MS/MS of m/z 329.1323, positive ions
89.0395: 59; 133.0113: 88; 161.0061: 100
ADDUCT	[M+H]+
CANDIDATE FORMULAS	C13H23F3N2S2 (-1.4 ppm), C18H20N2O2S (+1.4 ppm), C15H18F2N2O4 (+4.8 ppm), C11H25N2O5PS (+8.7 ppm), C8H15F3N8O3 (+9.5 ppm); 59 CHNOPSFCl formulas within 10 ppm
FORMULA	C18H20N2O2S
FRAGMENTS	161.0061 C9H5OS+; 133.0113 C8H5S+
GROUPS	amide; lactam; benzene ring; piperidine; thiophene
SMILES	O=C(c1cc2ccccc2s1)N1CCC(N2CCCC2=O)CC1
INSTRUMENT	Bruker timsTOF Pro 2
COLLISION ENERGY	60 eV
CCS	176.9
